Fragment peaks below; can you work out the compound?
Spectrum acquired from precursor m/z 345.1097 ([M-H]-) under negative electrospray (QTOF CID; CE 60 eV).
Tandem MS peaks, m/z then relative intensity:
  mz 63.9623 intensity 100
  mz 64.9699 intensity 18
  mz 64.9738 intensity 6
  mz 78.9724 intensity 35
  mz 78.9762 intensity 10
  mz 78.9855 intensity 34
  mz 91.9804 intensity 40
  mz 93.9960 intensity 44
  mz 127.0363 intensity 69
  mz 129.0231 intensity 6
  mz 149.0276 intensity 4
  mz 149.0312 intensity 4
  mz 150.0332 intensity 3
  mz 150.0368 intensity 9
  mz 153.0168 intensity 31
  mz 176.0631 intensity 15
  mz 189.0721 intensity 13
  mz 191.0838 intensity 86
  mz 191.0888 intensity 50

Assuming [M-H]-, subtracting the adduct gives 345.1097 + 1.0073 = 346.1170 Da for the neutral.
90 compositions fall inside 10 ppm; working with C15H20F2N2O3S (+2.0 ppm; RDBE 6).
Subformula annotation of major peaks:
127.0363 C7H5F2-, loss of C8H14N2O3S
93.9960 CH4NO2S-, loss of C14H15F2NO
91.9804 CH2NO2S-, loss of C14H17F2NO
78.9724 HNO2S-, loss of C15H18F2NO
63.9623 O2S-, loss of C15H19F2N2O
Fragment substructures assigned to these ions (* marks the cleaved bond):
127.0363 *Cc1c(F)cccc1F
93.9960 *NS(C)(=O)=O
91.9804 *NS(C)(=O)=O
78.9724 *NS(*)(=O)=O
Verdict: CS(=O)(=O)NCC1CCCN(C(=O)Cc2c(F)cccc2F)C1 (formula C15H20F2N2O3S).
